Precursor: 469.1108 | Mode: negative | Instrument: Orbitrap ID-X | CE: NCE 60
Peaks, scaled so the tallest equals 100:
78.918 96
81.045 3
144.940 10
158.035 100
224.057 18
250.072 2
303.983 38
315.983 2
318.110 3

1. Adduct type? [M-H]-
2. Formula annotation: C20H23BrN8O
3. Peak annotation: 303.983 C11H7BrN5O-; 81.045 C4H5N2-; 78.918 Br-
4. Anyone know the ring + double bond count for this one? 13
5. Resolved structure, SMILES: O=C(Nc1cccc(Nc2ncc(Br)c(NCCc3cnc[nH]3)n2)c1)N1CCCC1
